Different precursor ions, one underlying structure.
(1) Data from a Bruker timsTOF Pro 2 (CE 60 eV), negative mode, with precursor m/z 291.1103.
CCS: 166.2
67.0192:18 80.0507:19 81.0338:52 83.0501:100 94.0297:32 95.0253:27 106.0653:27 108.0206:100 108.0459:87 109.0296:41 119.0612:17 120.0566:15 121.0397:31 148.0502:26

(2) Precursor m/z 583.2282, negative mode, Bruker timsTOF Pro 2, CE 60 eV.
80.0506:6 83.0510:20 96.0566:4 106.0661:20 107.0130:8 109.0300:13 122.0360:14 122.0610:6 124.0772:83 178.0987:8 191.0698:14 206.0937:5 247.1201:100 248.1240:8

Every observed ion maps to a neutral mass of 292.1176 from 291.1103 as [M-H]-, 292.1177 from 583.2282 as [2M-H]-.
What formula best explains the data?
C13H16N4O4
Which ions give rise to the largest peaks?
from the [2M-H]- precursor, 247.1201 C12H15N4O2-, 124.0772 C7H10NO-, 122.0360 C5H4N3O-, 106.0661 C7H8N-, 80.0506 C5H6N-
Putative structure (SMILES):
Cc1noc(C)c1C(C)C(=O)Nc1cnn(CC(=O)O)c1
